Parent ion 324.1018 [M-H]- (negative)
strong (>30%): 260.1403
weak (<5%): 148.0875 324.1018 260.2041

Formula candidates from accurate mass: C9H20ClN7O2S (+0.9 ppm), C14H19N3O4S (-1.7 ppm), C8H18F3N3O7 (-1.9 ppm), C13H17FN5O2P (-4.0 ppm); 25 CHNOPSFCl formulas within 5 ppm
Formula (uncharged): C14H19N3O4S
Assign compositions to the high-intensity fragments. 260.1403 C14H18N3O2-
Best-matching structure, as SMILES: CN1c2ccc(NC(=O)C3CCOCC3)cc2N(C)S1(=O)=O
MS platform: Orbitrap ID-X
Collision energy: NCE 20%
